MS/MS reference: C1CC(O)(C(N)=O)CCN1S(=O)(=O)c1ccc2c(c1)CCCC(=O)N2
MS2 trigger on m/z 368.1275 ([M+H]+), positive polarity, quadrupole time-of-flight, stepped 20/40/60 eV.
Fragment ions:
98.0607 31 = C5H8NO+
118.0656 41 = C8H8N+
132.0814 34 = C9H10N+
160.0765 55 = C10H10NO+
224.0381 86 = C10H10NO3S+
321.0910 25 = C15H17N2O4S+
323.1070 97 = C15H19N2O4S+
368.1280 100 = C16H22N3O5S+
